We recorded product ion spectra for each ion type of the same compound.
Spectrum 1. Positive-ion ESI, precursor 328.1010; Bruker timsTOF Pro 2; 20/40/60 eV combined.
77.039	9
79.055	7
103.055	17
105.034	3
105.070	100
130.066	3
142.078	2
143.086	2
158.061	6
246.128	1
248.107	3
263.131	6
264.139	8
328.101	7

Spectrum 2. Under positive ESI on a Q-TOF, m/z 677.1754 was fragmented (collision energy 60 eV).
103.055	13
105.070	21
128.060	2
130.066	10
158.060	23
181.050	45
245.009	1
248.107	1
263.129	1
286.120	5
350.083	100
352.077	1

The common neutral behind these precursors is 327.0937 from 328.1010 as [M+H]+, 327.0931 from 677.1754 as [2M+Na]+.
1. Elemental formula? C18H17NO3S
2. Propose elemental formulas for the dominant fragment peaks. from the [M+H]+ precursor, 158.061 C10H8NO+, 105.070 C8H9+, 103.055 C8H7+, 79.055 C6H7+, 77.039 C6H5+
3. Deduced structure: c1(-c2nc(CS(=O)(=O)Cc3ccccc3C)co2)ccccc1
